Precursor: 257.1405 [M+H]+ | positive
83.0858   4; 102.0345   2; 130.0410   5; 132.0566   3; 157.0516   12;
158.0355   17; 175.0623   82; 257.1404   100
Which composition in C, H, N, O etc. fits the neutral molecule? C14H16N4O. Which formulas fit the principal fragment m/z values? 175.0623 C8H7N4O+, 158.0355 C8H4N3O+, 157.0516 C8H5N4+, 130.0410 C7H4N3+, 83.0858 C6H11+. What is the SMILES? O=C(NCC1CCCC1)c1nnc2ccccc2n1. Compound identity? N-(cyclopentylmethyl)-1,2,4-benzotriazine-3-carboxamide. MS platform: Bruker timsTOF Pro 2. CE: 20 eV. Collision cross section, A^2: 160.8.
